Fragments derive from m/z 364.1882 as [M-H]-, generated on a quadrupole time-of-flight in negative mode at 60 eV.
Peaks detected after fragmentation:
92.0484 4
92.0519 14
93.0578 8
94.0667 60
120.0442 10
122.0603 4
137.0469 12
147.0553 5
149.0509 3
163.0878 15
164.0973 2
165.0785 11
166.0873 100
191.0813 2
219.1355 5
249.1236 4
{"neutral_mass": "365.1951", "precursor_ion": "C18H26N3O5-", "fragments": "249.1236 C13H17N2O3-, 166.0873 C9H12NO2-, 163.0878 C9H11N2O-, 147.0553 C8H7N2O-, 122.0603 C7H8NO-, 120.0442 C7H6NO-, 94.0667 C6H8N-, 92.0519 C6H6N-", "formula": "C18H27N3O5", "rdbe": "7", "groups": "ester; amide; carbamate", "smiles": "CCOC(=O)c1c(C)[nH]c(C(=O)N2CCCN(C(=O)OCC)CC2)c1C"}
